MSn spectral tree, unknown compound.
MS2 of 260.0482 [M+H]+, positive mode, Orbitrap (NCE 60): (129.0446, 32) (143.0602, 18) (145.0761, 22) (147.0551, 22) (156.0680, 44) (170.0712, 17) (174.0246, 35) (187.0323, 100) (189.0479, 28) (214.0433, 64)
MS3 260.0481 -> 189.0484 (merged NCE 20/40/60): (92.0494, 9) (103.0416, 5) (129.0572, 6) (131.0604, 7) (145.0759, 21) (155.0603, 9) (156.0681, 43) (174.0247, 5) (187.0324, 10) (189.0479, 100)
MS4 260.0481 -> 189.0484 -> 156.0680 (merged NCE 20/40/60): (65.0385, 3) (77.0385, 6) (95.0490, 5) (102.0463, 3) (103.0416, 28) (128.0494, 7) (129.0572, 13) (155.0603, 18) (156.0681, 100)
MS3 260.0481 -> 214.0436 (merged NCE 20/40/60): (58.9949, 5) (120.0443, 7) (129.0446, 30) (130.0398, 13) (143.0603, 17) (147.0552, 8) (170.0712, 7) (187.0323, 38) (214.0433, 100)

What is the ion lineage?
C12H10N3O2S+ -(CH2O2)-> C11H8N3S+
{"formula": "C12H9N3O2S", "smiles": "[O-]C(=O)C[n+]1c(-c2cscn2)[nH]c2ccccc21"}
